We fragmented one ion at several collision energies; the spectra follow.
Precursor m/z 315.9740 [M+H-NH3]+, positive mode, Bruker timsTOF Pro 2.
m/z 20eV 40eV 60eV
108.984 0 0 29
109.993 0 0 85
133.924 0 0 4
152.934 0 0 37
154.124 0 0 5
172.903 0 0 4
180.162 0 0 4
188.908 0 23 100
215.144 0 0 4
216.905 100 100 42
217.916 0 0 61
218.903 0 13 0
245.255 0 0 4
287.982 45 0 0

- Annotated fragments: 217.916 C7H4BrClO+, 216.905 C7H3BrClO+, 152.934 C6H2Br+, 109.993 C6H3Cl+, 108.984 C6H2Cl+
- Molecular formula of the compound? C12H14BrClN2O2
- Annotated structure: CC(C)(CNC(=O)c1ccc(Cl)cc1Br)C(N)=O
